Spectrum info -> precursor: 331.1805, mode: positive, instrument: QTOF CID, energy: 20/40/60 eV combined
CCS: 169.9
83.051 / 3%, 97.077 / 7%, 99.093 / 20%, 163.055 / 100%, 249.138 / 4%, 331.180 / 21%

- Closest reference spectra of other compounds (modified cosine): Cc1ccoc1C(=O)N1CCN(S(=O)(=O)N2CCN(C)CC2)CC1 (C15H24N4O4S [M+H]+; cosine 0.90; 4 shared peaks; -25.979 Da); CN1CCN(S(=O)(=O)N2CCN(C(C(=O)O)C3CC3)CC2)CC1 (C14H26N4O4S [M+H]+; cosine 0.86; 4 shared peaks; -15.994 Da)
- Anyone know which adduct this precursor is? [M+H]+
- Calc. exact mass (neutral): 330.1726
- Formula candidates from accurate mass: C14H26N4O3S (+2.0 ppm), C9H27ClN8OS (+4.6 ppm), C9H24F2N8OS (-9.0 ppm), C18H28ClFO2 (-9.0 ppm); 36 CHNOPSFCl formulas within 10 ppm
- Formula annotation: C14H26N4O3S
- Proposed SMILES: CC1CC1C(=O)N1CCN(S(=O)(=O)N2CCN(C)CC2)CC1
- Name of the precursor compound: 1-(2-methylcyclopropanecarbonyl)-4-[(4-methylpiperazin-1-yl)sulfonyl]piperazine
